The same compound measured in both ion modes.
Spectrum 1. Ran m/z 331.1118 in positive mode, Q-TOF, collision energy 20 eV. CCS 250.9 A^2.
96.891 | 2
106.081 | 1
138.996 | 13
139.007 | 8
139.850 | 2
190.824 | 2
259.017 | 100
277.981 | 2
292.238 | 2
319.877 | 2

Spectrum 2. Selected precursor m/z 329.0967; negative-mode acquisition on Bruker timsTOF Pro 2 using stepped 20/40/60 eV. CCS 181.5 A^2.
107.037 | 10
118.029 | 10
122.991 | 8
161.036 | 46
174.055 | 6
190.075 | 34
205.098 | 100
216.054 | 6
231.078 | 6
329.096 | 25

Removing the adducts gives 330.1045 from 331.1118 as [M+H]+, 330.1040 from 329.0967 as [M-H]-.
FORMULA	C17H18N2O3S
FRAGMENTS	from the [M+H]+ precursor, 139.007 C6H5NOS+
SMILES	COc1ccc(NC(=O)Cc2cccs2)c(C(=O)NC2CC2)c1
